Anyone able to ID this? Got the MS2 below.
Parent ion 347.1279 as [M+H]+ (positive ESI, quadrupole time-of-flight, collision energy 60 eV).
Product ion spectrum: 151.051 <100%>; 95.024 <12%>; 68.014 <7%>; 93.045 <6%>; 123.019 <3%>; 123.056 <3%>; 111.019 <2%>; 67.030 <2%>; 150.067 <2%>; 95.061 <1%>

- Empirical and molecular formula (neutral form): C17H19ClN4O2
- Annotation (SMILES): O=C(c1cc2n(n1)CCCO2)N1CCN(c2ccc(Cl)cc2)CC1
